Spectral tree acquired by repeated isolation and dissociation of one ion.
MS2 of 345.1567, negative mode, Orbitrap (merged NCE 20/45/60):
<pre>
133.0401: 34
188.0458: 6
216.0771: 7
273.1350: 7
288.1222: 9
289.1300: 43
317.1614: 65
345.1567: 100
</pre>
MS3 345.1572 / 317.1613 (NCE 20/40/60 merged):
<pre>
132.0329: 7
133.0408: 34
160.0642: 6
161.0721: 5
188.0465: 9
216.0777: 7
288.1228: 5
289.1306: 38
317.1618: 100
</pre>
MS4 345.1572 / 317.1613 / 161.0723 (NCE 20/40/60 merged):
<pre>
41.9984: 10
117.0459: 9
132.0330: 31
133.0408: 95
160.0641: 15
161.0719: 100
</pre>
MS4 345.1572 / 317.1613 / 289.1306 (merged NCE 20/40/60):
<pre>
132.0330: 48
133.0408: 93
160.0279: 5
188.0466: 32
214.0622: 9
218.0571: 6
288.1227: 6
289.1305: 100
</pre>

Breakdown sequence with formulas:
C17H21N4O4-, minus CO gives C16H21N4O3-, minus C7H12N2O2 gives C9H9N2O-
C17H21N4O4-, minus CO gives C16H21N4O3-, minus C2H4 gives C14H17N4O3-
Question: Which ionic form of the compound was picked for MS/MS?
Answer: [M-H]-
Question: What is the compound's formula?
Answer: C17H22N4O4
Question: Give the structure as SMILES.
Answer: CCn1c(=O)c(=O)[nH]c2cc(C(=O)NCC3CN(C)CCO3)ccc21
